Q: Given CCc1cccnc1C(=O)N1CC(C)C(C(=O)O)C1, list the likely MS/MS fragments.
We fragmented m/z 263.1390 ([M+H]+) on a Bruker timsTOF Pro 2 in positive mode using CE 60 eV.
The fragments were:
ProductMz: 106.066 105.058 104.050 80.050 79.055 78.035 77.040
relative abundance: 100 3 4 10 18 68 54
ion: [C7H8N+] [C7H7N+] [C7H6N+] [C5H6N+] [C6H7+] [C5H4N+] [C6H5+]
Ion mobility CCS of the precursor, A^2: 156.5
